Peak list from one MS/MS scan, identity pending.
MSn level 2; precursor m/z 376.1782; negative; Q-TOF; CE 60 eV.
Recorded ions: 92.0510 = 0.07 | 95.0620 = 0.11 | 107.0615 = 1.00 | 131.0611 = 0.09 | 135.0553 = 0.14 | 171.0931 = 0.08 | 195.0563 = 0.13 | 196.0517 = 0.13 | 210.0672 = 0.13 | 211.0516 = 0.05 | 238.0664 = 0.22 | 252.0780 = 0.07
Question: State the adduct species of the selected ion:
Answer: [M-H]-
Question: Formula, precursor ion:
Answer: C21H22N5O2-
Question: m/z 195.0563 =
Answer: C12H7N2O-
Question: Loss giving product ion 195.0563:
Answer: C9H15N3O
Question: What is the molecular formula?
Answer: C21H23N5O2
Question: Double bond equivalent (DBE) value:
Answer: 13
Question: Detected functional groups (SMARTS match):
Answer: amide, benzene ring, pyridine, pyrazole
Question: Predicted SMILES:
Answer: Cc1ccnc(NC(=O)CN(C)C(=O)c2c(C)nn(-c3ccccc3)c2C)c1
